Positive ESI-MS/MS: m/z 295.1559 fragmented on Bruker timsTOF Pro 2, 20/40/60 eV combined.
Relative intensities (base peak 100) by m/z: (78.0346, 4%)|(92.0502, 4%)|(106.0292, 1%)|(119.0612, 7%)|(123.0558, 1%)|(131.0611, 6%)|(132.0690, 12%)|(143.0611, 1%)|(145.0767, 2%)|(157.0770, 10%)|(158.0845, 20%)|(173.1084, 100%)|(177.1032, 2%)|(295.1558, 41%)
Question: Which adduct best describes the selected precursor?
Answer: [M+H]+
Question: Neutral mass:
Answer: 294.1481
Question: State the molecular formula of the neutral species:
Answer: C17H18N4O
Question: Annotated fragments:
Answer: 173.1084 C11H13N2+; 158.0845 C10H10N2+; 157.0770 C10H9N2+; 132.0690 C8H8N2+; 131.0611 C8H7N2+; 119.0612 C7H7N2+; 78.0346 C5H4N+
Question: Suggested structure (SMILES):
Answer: CC(C)C(NC(=O)c1ccccn1)c1nc2ccccc2[nH]1
